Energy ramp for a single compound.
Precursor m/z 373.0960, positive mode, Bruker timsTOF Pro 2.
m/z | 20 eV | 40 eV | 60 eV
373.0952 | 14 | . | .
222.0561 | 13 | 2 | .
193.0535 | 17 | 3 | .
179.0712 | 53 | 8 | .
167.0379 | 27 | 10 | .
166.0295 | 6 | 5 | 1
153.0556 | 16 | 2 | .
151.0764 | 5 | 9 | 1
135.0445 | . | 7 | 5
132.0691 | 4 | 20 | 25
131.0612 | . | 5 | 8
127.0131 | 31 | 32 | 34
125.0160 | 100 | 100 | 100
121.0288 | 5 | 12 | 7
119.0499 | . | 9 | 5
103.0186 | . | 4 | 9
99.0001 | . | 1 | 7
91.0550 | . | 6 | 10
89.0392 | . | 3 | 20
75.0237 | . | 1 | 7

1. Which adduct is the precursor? [M+H]+
2. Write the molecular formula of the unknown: C19H17ClN2O4
3. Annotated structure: COC(=O)c1ccc(OC(C)c2nc(Cc3ccc(Cl)cc3)no2)cc1
